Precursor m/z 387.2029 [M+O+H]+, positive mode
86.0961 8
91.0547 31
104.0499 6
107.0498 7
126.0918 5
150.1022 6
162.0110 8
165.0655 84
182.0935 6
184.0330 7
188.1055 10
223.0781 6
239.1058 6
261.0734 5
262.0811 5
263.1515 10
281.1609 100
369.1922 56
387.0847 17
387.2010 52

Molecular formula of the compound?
C20H26N4O3
Diagnostic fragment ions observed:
91.0547 = benzyl/tropylium
Which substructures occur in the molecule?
amide, tertiary amine, benzene ring, morpholine, pyrazole
Report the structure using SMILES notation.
Cc1c(C(=O)NCC2CN(Cc3ccccc3)CCO2)nn2c1OCCC2
MS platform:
Bruker timsTOF Pro 2
Which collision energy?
20/40/60 eV combined
Collision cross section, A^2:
190.7
